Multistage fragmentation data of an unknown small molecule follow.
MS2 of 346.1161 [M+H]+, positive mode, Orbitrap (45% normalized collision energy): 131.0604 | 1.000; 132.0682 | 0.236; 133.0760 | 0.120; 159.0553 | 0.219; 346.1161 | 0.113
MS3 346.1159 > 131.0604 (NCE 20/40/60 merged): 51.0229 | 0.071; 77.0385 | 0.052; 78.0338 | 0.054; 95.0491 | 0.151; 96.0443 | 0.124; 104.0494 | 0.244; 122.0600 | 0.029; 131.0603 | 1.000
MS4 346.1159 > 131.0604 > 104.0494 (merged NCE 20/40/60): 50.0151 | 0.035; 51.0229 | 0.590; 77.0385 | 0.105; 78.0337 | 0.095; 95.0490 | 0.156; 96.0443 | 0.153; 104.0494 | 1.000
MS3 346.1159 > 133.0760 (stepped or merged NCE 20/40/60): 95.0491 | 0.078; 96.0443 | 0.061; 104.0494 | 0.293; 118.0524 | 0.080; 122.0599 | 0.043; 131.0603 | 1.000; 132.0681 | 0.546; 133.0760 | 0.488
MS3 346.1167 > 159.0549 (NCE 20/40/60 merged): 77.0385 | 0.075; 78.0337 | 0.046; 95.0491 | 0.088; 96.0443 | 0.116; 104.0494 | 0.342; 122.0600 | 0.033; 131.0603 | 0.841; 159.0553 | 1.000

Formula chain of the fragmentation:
C18H15F3N3O+ -(C10H8F3NO)-> C8H7N2+ -(CHN)-> C7H6N+
C18H15F3N3O+ -(C10H6F3NO)-> C8H9N2+
C18H15F3N3O+ -(C9H8F3N)-> C9H7N2O+
FORMULA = C18H14F3N3O
SMILES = O=C(Cc1c[nH]c2ncccc12)N1CCc2c1cccc2C(F)(F)F
